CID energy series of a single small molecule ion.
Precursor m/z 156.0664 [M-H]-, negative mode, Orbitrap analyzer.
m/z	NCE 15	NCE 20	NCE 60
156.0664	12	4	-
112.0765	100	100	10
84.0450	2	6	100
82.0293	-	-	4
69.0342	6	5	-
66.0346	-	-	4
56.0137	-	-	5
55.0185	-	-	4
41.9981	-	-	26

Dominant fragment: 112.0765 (C6H10NO-) at low energy, 84.0450 (C4H6NO-) at high energy.
{"formula": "C7H11NO3", "smiles": "CNC(=O)C1(C(=O)O)CCC1"}
